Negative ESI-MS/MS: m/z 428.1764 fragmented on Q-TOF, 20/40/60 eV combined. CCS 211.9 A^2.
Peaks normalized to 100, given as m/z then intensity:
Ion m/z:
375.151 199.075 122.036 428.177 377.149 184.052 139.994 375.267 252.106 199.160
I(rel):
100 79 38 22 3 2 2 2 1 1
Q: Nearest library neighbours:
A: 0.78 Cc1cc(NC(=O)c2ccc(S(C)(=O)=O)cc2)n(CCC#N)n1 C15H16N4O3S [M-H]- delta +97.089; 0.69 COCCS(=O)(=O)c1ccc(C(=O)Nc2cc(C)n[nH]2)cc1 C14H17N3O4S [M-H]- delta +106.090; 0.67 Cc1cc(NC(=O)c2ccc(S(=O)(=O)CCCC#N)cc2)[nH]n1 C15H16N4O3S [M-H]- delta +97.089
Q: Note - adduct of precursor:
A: [M-H]-
Q: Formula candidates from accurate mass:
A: C21H27N5O3S (+0.5 ppm), C20H29ClFN3O4 (+1.4 ppm), C23H28ClF4N (-2.2 ppm), C19H24FN9S (-5.3 ppm), C17H30ClF6NO2 (-7.6 ppm); 132 CHNOPSFCl formulas within 10 ppm
Q: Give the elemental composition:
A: C21H27N5O3S
Q: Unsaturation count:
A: 11
Q: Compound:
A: N-[1-(2-cyanoethyl)-3-methyl-1H-pyrazol-5-yl]-4-[cyclohexyl(methyl)sulfamoyl]benzamide
Q: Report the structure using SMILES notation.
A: Cc1cc(NC(=O)c2ccc(S(=O)(=O)N(C)C3CCCCC3)cc2)n(CCC#N)n1
